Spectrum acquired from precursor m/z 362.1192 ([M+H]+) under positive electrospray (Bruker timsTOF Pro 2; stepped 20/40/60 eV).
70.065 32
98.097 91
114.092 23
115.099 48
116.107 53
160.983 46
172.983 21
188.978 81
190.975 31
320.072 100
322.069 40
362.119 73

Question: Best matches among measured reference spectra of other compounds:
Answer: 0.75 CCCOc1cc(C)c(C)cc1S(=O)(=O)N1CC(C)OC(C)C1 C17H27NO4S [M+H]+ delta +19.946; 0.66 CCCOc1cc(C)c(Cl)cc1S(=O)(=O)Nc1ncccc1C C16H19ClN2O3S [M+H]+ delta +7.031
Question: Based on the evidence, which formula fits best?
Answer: C16H24ClNO4S
Question: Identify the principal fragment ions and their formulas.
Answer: 320.072 C13H19ClNO4S+; 188.978 C7H6ClO2S+; 160.983 C6H6ClOS+; 116.107 C6H14NO+; 115.099 C6H13NO+; 114.092 C6H12NO+; 98.097 C6H12N+; 70.065 C4H8N+
Question: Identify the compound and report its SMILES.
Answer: CCCOc1cc(C)c(Cl)cc1S(=O)(=O)N1CC(C)OC(C)C1
Question: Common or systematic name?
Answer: 4-(5-chloro-4-methyl-2-propoxybenzenesulfonyl)-2,6-dimethylmorpholine
